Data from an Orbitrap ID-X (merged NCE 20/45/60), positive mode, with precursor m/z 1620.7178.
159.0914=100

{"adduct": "[M+H]+", "neutral_mass": "1619.7104", "formula": "C72H101N17O26", "precursor_ion": "C72H102N17O26+", "diagnostic_ions": "159.0914 = tryptophan immonium", "smiles": "CCCCCCCCCC(=O)NC(Cc1c[nH]c2ccccc12)C(=O)NC(CC(N)=O)C(=O)NC(CC(=O)O)C(=O)NC1C(=O)NCC(=O)NC(CCCN)C(=O)NC(CC(=O)O)C(=O)NC(C)C(=O)NC(CC(=O)O)C(=O)NCC(=O)NC(CO)C(=O)NC(C(C)CC(=O)O)C(=O)NC(CC(=O)c2ccccc2N)C(=O)OC1C", "name": "Daptomycin"}
